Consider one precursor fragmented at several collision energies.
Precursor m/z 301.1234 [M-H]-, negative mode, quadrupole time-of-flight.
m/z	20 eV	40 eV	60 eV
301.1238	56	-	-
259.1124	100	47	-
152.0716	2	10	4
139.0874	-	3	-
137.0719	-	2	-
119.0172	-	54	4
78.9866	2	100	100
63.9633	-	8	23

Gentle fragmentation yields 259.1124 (C11H19N2O3S-) as the main ion, while stronger fragmentation makes 78.9866 (CH3O2S-) the main ion.
Annotated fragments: 259.1124 C11H19N2O3S-; 152.0716 C8H10NO2-; 119.0172 C4H7O2S-; 78.9866 CH3O2S-; 63.9633 O2S-. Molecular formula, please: C13H22N2O4S. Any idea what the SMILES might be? CC(=O)N1CCCCC1C(=O)NCC1(S(C)(=O)=O)CC1. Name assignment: 1-acetyl-N-[(1-methanesulfonylcyclopropyl)methyl]piperidine-2-carboxamide.
